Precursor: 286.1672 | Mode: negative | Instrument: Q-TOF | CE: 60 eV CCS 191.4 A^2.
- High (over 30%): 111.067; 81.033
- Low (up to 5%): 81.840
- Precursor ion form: [M-H]-
- Formulas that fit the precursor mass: C15H21N5O (-0.5 ppm), C10H21F4N5 (+4.1 ppm), C13H26N3O2P (-6.2 ppm); 10 CHNOPSFCl formulas within 10 ppm
- Which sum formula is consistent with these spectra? C15H21N5O
- Fragment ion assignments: 111.067 C4H7N4-
- Structure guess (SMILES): Cc1cccc(C(C)NC(=O)N(C)Cc2nnc[nH]2)c1C
